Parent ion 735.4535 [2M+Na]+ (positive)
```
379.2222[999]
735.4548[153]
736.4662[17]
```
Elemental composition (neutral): C19H28N6O. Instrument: Bruker timsTOF Pro 2. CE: 20 eV. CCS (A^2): 269.2.
